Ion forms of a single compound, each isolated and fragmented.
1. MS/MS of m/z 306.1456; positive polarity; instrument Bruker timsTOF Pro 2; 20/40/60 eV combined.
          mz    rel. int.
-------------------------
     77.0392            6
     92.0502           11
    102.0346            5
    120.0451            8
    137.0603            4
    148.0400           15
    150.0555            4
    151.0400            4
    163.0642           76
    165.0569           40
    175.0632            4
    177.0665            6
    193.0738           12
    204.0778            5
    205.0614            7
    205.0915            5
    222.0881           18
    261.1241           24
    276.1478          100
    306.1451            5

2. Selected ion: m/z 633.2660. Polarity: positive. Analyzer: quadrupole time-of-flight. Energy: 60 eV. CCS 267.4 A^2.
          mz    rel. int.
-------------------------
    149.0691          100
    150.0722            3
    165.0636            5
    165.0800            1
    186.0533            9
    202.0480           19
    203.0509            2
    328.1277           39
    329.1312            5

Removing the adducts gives 305.1383 from 306.1456 as [M+H]+; 305.1384 from 633.2660 as [2M+Na]+.
1. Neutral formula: C15H19N3O4
2. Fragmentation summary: from the [2M+Na]+ precursor, 328.1277 C15H19N3NaO4+
3. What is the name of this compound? N-[4-(3,4-dimethoxyphenyl)-1,2,5-oxadiazol-3-yl]pentanamide
4. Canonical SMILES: C(CCC)C(=O)Nc1nonc1-c1ccc(OC)c(OC)c1
